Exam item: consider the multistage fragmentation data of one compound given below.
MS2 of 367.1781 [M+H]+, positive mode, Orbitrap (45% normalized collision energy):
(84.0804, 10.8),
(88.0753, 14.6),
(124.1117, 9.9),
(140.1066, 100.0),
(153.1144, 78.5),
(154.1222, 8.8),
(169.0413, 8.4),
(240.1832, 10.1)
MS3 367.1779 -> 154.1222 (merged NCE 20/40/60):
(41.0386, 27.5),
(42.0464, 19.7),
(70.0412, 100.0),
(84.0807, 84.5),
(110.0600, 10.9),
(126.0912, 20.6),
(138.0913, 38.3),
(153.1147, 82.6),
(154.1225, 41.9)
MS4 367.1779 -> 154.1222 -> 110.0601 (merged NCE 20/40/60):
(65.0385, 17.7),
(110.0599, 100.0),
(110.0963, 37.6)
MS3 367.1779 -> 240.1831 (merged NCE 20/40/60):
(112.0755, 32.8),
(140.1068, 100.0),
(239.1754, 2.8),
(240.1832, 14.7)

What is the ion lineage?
C19H28ClN2O3+ -(C10H12ClNO2)-> C9H16NO+ -(C3H8)-> C6H8NO+
C19H28ClN2O3+ -(C6H4ClO)-> C13H24N2O2+
{"formula": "C19H27ClN2O3", "smiles": "CC(C)(Oc1ccc(Cl)cc1)C(=O)NCC1(N2CCOCC2)CCC1"}
